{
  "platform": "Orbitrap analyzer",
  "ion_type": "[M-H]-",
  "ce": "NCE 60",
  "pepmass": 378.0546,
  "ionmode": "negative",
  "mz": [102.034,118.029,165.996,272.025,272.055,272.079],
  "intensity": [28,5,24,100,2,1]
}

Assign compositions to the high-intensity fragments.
272.025 C13H8N2O3S-; 165.996 C7H4NO2S-; 118.029 C7H4NO-; 102.034 C7H4N-
State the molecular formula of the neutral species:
C19H13N3O4S
Calc. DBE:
15
Substance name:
4-[(1,1-dioxido-1,2-benzisothiazol-3-yl)amino]phenyl nicotinate
Structural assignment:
O=C(Oc1ccc(NC2=NS(=O)(=O)c3ccccc32)cc1)c1cccnc1
